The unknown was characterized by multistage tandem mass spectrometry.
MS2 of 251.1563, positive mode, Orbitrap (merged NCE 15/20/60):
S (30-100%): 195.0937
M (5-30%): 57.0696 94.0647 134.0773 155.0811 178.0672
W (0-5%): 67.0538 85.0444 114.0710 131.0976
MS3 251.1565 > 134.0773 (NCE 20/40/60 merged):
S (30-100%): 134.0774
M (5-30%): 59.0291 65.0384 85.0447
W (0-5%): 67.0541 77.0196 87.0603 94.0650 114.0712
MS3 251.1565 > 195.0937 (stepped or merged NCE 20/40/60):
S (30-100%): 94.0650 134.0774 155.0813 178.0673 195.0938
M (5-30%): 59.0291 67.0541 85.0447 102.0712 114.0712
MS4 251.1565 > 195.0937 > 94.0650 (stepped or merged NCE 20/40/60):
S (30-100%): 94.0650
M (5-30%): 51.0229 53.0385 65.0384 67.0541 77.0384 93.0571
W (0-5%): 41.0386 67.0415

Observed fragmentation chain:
C11H21F2N2O2+ -(C5H11NO2)-> C6H10F2N+
C11H21F2N2O2+ -(C4H8)-> C7H13F2N2O2+ -(CH5F2NO2)-> C6H8N+
Question: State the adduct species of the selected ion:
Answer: [M+H]+
Question: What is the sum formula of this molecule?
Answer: C11H20F2N2O2
Question: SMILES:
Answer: CC(C)(C)OC(=O)N1CCC(CN)C(F)(F)C1
Question: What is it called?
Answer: TERT-BUTYL 4-(AMINOMETHYL)-3,3-DIFLUOROPIPERIDINE-1-CARBOXYLATE
